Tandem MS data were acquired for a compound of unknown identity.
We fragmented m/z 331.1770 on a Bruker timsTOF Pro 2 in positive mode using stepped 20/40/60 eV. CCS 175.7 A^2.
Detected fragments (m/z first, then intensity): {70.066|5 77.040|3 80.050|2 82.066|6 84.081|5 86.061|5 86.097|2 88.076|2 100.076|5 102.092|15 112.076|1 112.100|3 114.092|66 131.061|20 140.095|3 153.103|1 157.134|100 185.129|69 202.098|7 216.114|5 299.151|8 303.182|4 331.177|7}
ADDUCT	[M+H]+
FORMULA	C17H22N4O3
SMILES	COCCN1CCCN(Cc2nc(-c3ccccc3)no2)CC1=O
